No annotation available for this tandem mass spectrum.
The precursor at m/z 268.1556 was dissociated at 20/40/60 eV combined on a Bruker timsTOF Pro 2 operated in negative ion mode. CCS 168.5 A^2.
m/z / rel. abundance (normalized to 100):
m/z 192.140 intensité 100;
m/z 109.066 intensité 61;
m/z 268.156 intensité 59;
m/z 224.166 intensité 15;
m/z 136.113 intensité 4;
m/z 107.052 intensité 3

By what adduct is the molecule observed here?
[M-H]-
Q: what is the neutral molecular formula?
C14H23NO4
What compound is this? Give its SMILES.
C=C(C)CC(C)C(=O)N1CCC(COC)(C(=O)O)C1
